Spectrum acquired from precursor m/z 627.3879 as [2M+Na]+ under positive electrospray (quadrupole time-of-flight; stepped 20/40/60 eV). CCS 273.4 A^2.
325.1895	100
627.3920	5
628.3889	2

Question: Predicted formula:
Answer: C18H26N2O2
Question: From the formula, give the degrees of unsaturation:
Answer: 7
